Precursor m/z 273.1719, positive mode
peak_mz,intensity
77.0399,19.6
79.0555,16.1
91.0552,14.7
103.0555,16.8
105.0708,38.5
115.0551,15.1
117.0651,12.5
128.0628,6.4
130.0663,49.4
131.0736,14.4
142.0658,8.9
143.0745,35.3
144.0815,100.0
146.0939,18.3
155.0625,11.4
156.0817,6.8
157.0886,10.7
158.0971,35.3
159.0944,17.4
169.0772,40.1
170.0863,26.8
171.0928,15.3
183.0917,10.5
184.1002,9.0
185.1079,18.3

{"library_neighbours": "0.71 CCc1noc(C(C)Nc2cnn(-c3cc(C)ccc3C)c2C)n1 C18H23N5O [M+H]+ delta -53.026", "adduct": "[M+H]+", "formula": "C15H20N4O", "fragments": "170.0863 C11H10N2+, 169.0772 C11H9N2+, 105.0708 C8H9+", "diagnostic_ions": "77.0399 = phenyl", "rdbe": "8", "groups": "amide, benzene ring, pyrazole", "smiles": "Cc1cc(C)cc(-n2nc(NC(C)C(N)=O)cc2C)c1", "name": "2-{[1-(3,5-dimethylphenyl)-5-methyl-1H-pyrazol-3-yl]amino}propanamide", "instrument": "Bruker timsTOF Pro 2", "collision_energy": "60 eV", "ccs": "169.2"}
